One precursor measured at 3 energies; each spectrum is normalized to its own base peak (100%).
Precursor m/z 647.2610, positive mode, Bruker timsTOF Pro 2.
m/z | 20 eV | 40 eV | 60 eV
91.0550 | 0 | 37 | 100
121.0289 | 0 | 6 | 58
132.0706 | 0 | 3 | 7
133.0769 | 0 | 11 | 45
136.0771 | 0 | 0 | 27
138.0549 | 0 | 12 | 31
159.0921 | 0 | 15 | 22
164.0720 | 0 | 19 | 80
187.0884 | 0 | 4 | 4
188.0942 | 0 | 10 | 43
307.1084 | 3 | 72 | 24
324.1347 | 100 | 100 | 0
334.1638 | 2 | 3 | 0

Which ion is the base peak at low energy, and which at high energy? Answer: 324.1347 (C18H18N3O3+) and 91.0550 (C7H7+), respectively.
- Precursor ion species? [2M+H]+
- Which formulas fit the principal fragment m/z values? 324.1347 C18H18N3O3+, 307.1084 C18H15N2O3+, 164.0720 C9H10NO2+, 159.0921 C10H11N2+, 138.0549 C7H8NO2+, 136.0771 C8H10NO+, 133.0769 C8H9N2+, 121.0289 C7H5O2+
- Which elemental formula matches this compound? C18H17N3O3
- Proposed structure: CC(Oc1ccc(C(N)=O)cc1)c1nc(Cc2ccccc2)no1
